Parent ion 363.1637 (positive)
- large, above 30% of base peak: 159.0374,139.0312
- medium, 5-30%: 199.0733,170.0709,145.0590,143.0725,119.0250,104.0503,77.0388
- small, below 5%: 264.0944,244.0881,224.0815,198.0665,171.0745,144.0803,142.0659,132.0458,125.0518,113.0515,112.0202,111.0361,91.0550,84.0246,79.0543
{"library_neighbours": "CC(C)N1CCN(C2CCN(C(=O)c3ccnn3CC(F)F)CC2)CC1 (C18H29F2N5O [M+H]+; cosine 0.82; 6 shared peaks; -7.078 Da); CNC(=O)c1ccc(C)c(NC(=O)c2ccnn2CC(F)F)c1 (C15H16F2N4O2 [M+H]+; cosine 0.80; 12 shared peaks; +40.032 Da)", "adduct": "[M+H]+", "candidate_formulas": "C9H22F3N8O2P (+2.4 ppm), C18H20F2N4O2 (+2.7 ppm), C11H28FN4O4PS (+3.1 ppm); 78 CHNOPSFCl formulas within 10 ppm", "formula": "C18H20F2N4O2", "diagnostic_ions": "77.0388 = phenyl", "smiles": "Cc1ccc(C(=O)NCC2CC2)cc1NC(=O)c1ccnn1CC(F)F", "instrument": "Bruker timsTOF Pro 2", "collision_energy": "60 eV", "ccs": "190.7"}
